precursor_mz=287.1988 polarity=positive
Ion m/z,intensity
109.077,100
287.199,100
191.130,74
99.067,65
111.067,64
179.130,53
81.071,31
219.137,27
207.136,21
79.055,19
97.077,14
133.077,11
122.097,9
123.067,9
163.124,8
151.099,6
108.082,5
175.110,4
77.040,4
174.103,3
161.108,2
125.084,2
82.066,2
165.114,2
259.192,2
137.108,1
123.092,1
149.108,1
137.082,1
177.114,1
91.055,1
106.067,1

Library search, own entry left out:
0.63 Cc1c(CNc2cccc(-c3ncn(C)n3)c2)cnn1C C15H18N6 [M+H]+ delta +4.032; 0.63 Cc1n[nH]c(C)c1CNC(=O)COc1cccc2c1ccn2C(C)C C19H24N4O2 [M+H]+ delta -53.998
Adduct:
[M+H]+
Formula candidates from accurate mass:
C14H27ClN4 (-3.1 ppm), C15H22N6 (+3.2 ppm), C19H26O2 (-6.1 ppm); 9 CHNOPSFCl formulas within 10 ppm
Elemental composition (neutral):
C15H22N6
Main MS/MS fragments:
191.130 C10H15N4+; 111.067 C4H7N4+; 109.077 C6H9N2+
What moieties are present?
piperidine, pyrrolidine, pyrazole
SMILES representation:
Cc1cc(C)n(Cc2nnc(N3CC4CCC3C4)n2C)n1
Instrument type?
Bruker timsTOF Pro 2
Which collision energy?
40 eV
CCS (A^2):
170.1
